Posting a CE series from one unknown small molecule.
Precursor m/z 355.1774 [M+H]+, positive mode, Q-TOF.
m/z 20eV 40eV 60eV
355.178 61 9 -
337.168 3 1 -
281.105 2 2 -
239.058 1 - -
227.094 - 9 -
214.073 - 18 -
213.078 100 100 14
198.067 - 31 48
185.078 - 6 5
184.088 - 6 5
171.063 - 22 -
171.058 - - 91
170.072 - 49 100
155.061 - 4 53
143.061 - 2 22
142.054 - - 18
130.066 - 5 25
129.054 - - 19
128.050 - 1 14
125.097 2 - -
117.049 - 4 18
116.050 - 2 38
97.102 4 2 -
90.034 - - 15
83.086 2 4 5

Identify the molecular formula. C19H22N4O3. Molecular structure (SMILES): CC(C)(C)CC(O)Cc1nc(-c2ccc(Oc3ncccn3)cc2)no1.
